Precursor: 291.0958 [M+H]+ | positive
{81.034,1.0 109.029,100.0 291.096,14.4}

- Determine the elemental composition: C12H13F3N2O3
- Which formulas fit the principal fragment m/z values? 109.029 C6H5O2+
- Structure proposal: Cc1cc(C(=O)N2CC(C(N)=O)C(C(F)(F)F)C2)co1
- Instrument: Bruker timsTOF Pro 2
- Collision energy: 20 eV
- Collision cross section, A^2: 156.6
